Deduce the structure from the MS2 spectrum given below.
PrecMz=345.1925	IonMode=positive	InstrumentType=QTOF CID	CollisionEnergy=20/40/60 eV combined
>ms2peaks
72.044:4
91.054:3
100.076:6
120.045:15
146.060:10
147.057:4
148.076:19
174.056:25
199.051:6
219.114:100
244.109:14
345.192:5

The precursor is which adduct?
[M+H]+
Neutral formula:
C18H24N4O3
SMILES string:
CN(C)C(=O)C1CN(Cc2noc(C(C)(C)C)n2)c2ccccc2O1
Give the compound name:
4-[(5-tert-butyl-1,2,4-oxadiazol-3-yl)methyl]-N,N-dimethyl-3,4-dihydro-2H-1,4-benzoxazine-2-carboxamide
